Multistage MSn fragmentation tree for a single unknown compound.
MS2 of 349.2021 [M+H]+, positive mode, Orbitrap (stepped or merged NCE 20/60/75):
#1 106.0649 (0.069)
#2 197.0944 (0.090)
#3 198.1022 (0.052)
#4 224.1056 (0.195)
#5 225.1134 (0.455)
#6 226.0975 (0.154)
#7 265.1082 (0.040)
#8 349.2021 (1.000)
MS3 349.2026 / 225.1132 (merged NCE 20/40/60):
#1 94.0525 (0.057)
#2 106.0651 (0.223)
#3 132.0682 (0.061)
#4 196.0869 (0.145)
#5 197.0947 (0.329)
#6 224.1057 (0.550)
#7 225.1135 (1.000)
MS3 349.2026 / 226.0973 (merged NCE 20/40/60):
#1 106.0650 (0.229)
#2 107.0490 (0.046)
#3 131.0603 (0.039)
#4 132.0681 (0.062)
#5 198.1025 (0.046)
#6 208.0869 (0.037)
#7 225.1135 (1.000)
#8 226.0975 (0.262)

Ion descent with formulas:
C21H25N4O+, minus C8H12O gives C13H13N4+
- Predicted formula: C21H24N4O
- Connectivity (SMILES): Cc1ccn2cc(-c3ccc(NC(=O)CCC4CCCC4)cc3)nc2n1
- Which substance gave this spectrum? 3-CYCLOPENTYL-N-(4-{7-METHYLIMIDAZO[1,2-A]PYRIMIDIN-2-YL}PHENYL)PROPANAMIDE
